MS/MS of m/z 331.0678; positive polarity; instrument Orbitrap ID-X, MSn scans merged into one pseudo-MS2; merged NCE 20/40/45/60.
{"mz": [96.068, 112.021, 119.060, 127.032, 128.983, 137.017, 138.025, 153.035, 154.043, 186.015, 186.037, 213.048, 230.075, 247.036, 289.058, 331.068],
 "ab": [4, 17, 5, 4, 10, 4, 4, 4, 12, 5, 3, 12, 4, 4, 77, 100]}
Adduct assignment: [M+H]+. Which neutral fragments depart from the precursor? C2H2O (ketene) to 289.058. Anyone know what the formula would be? C15H14N4OS2. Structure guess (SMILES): n1c(-c2sc(NC(C)=O)nc2C)csc1Nc1ccccc1.
